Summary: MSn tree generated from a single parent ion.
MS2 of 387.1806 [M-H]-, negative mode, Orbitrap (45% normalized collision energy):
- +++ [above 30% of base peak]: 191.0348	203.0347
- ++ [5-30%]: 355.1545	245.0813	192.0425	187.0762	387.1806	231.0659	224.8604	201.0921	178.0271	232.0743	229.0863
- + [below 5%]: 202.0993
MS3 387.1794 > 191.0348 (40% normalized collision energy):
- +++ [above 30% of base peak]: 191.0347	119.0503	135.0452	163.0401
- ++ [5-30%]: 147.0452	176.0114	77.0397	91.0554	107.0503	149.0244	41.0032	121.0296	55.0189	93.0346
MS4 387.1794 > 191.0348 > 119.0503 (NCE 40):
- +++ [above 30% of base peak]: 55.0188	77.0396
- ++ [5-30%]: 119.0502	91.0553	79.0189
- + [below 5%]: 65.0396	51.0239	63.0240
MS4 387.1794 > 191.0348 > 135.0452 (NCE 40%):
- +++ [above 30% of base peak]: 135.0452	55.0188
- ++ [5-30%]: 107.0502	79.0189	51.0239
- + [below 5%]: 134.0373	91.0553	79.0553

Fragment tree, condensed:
C22H27O6- -(C12H20O2)-> C10H7O4- -(C2O3)-> C8H7O-
C22H27O6- -(C12H20O2)-> C10H7O4- -(C2O2)-> C8H7O2-
Based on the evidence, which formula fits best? C22H28O6. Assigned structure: COc1c(C)c2c(c(O)c1CC=C(C)CCC=C(C)CCC(=O)O)C(=O)OC2. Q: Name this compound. Mycophenolic acid IV.
